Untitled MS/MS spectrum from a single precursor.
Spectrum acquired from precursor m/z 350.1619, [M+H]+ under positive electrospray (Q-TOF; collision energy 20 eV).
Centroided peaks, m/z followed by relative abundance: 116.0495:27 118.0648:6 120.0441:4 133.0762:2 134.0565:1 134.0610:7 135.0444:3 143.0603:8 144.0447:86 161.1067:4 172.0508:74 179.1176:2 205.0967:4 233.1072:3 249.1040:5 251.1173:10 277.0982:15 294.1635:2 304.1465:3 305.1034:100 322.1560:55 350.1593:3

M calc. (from [M+H]+): 350.1619 - 1.0073 = 349.1546 Da
10 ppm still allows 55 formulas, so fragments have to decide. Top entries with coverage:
C16H20FN5O3 -1.1 ppm, 97%
C10H21FN9O2P +1.8 ppm, 98%
C19H19N5O2 +2.1 ppm, 100%
C17H24N3O3P -2.6 ppm, 97%
Note: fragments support C19H19N5O2 best. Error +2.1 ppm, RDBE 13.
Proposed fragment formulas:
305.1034 C17H13N4O2+, loss of dimethylamine or ethylamine (C2H7N)
251.1173 C16H15N2O+, loss of C3H5N3O
172.0508 C9H6N3O+, loss of C10H14N2O
144.0447 C9H6NO+, loss of C10H14N4O
116.0495 C8H6N+, loss of C11H14N4O2
Structural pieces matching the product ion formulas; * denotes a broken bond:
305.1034 *C(=O)c1ccc(NC(=O)c2ccccc2-n2ccnn2)c(C)c1
172.0508 *C(=O)c1ccccc1-n1ccnn1
The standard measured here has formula C19H19N5O2 and structure c1ccc(C(=O)Nc2ccc(C(=O)NCC)cc2C)c(-n2ccnn2)c1.
